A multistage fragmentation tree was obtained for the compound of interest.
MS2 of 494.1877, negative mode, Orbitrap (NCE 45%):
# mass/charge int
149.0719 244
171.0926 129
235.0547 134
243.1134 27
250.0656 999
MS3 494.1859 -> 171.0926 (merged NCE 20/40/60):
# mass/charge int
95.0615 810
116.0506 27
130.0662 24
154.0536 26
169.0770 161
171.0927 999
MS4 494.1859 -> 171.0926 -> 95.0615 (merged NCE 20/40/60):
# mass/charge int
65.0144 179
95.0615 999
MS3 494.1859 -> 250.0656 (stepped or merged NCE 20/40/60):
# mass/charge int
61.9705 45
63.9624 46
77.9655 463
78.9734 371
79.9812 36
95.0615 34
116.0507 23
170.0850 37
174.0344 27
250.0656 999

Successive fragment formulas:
C25H28N5O4S- -(C14H17N3O4S)-> C11H11N2- -(C6H4)-> C5H7N2-
C25H28N5O4S- -(C14H16N2O2)-> C11H12N3O2S-
Adduct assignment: [M-H]-. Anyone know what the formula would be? C25H29N5O4S. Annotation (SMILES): CC(=O)Nc1ccc(NC(=O)C2CCN(S(=O)(=O)c3c(C)nn(-c4ccccc4)c3C)CC2)cc1. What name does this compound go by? 1-[(3,5-DIMETHYL-1-PHENYL-1H-PYRAZOL-4-YL)SULFONYL]-N-(4-ACETAMIDOPHENYL)PIPERIDINE-4-CARBOXAMIDE.
